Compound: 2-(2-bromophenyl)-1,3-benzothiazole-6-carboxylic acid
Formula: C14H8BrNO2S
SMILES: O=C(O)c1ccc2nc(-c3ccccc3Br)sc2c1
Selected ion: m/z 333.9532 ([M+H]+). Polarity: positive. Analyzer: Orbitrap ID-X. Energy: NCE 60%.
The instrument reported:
strong (>30%): 238.032 255.034
medium (5-30%): 109.010 209.029 210.037 211.045
weak (<5%): 108.002 333.952
